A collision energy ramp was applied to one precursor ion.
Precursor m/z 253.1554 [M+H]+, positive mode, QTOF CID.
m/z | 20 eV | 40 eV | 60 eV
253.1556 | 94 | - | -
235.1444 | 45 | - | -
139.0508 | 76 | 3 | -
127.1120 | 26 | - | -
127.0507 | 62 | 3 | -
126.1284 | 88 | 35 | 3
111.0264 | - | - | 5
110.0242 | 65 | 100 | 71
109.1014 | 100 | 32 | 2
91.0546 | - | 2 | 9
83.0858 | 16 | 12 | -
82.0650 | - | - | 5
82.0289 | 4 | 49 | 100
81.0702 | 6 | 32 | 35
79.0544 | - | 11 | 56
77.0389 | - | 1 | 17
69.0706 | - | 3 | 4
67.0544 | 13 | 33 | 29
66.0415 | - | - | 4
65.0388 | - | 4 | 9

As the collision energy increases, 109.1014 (C8H13+) gives way to 82.0289 (C4H4NO+) as the dominant ion.
Question: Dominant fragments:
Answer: 235.1444 C13H19N2O2+; 139.0508 C6H7N2O2+; 127.1120 C8H15O+; 127.0507 C5H7N2O2+; 126.1284 C8H16N+; 110.0242 C5H4NO2+; 109.1014 C8H13+; 83.0858 C6H11+
Question: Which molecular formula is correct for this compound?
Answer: C13H20N2O3
Question: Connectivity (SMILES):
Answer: CC(C)C1OCCC1CNC(=O)Cc1ccon1
Question: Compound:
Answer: 2-(1,2-oxazol-3-yl)-N-{[(2R,3R)-2-(propan-2-yl)oxolan-3-yl]methyl}acetamide
